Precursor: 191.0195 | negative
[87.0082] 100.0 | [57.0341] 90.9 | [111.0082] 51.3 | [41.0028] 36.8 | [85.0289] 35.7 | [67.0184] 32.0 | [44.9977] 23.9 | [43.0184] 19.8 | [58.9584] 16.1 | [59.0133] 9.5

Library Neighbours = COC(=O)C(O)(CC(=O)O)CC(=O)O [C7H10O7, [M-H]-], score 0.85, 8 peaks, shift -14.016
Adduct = [M-H]-
Formula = C6H8O7
Precursor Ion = C6H7O7-
Fragments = 111.0082 C5H3O3-, 87.0082 C3H3O3-, 85.0289 C4H5O2-, 57.0341 C3H5O-, 41.0028 C2HO-
Diagnostic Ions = 59.0133 = acetate or sugar cross-ring ion
Rdbe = 3
Np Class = Fatty acids / Fatty Acids and Conjugates
Smiles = O=C(O)CC(O)(CC(=O)O)C(=O)O
Name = citric acid
Reported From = Caenorhabditis elegans, Aronia melanocarpa, Vaccinium macrocarpon, among others
Instrument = Orbitrap ID-X
Collision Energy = NCE 60
